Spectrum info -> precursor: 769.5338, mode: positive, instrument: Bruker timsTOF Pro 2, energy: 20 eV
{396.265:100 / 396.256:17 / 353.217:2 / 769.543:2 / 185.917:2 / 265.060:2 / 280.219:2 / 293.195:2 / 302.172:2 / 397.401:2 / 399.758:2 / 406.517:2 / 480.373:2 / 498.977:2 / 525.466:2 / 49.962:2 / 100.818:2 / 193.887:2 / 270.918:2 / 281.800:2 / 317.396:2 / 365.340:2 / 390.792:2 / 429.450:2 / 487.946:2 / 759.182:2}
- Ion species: [2M+Na]+
- Monoisotopic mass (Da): 373.2729
- What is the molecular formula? C22H35N3O2
- The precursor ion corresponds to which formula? C44H70N6NaO4+
- What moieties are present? methoxy, tertiary amine, urea, benzene ring, piperidine
- What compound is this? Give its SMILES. COc1ccc2c(c1)CCCC2CNC(=O)NC1CCN(CC(C)C)CC1
- What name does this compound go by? 3-[(6-methoxy-1,2,3,4-tetrahydronaphthalen-1-yl)methyl]-1-[1-(2-methylpropyl)piperidin-4-yl]urea
